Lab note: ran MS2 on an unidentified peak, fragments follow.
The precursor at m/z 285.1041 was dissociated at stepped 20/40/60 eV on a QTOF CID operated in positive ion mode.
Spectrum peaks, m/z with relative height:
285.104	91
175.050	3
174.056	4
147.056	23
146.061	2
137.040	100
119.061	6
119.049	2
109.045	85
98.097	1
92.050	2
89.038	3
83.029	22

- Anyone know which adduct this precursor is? [M+H]+
- Suggest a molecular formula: C16H13FN2O2
- Elucidated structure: Cc1ccc(C(=O)Nc2ccc3c(c2)CC(=O)N3)cc1F
